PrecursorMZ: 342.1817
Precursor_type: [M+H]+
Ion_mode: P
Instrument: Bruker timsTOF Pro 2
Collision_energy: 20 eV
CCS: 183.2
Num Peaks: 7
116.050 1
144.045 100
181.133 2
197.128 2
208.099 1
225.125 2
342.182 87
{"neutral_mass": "341.1739", "formula": "C19H23N3O3", "fragments": "144.045 C9H6NO+", "groups": "amide; pyridine; piperidine", "smiles": "NC(=O)C1CCOC1C1CCN(C(=O)c2cc3ccccn3c2)CC1", "name": "(2R,3S)-2-[1-(indolizine-2-carbonyl)piperidin-4-yl]oxolane-3-carboxamide"}
